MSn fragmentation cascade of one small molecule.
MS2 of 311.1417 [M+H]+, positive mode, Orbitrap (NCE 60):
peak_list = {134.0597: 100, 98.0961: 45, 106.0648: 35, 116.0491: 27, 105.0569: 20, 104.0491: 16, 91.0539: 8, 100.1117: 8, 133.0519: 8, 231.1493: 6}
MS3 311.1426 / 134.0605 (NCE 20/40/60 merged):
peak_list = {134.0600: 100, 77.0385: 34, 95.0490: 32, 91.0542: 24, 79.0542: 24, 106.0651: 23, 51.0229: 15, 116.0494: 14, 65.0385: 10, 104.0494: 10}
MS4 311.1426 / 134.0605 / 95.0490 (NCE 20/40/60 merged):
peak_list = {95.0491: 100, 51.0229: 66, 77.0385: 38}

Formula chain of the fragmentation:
C15H23N2O3S+, minus C7H15NO2S gives C8H8NO+, minus C2HN gives C6H7O+
1. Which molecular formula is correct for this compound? C15H22N2O3S
2. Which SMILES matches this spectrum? c1cccc(N(C)S(C)(=O)=O)c1C(=O)N1CCC(C)CC1
